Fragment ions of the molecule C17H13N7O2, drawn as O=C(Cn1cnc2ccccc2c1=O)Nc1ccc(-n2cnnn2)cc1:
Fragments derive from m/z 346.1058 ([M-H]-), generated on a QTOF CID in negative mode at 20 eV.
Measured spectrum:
Big peaks (30-100%)	158.036; 318.100; 346.105 [C17H12N7O2-]
Mid-size peaks (5-30%)	132.057; 145.041 [C8H5N2O-]; 159.057 [C9H7N2O-]; 172.052 [C9H6N3O-]; 291.089
CCS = 186.4
